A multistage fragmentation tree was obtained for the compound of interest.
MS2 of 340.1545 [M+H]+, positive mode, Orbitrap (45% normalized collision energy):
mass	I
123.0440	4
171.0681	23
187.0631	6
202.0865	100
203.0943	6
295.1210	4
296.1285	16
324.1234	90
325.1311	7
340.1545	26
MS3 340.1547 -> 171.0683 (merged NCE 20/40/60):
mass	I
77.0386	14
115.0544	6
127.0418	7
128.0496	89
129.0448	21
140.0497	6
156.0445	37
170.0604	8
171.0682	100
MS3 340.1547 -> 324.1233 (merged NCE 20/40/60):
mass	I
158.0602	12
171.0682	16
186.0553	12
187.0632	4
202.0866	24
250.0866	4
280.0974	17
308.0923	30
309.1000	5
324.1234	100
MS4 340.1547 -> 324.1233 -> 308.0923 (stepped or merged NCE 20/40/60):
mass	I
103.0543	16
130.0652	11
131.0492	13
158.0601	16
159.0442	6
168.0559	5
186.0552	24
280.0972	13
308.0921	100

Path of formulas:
C20H22NO4+ -(C9H13O3)-> C11H9NO+
C20H22NO4+ -(CH4)-> C19H18NO4+ -(CH4)-> C18H14NO4+
Formula: C20H21NO4
Name: papaverine
Smiles: COc1ccc(Cc2nccc3cc(OC)c(OC)cc23)cc1OC
Main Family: Papaveraceae
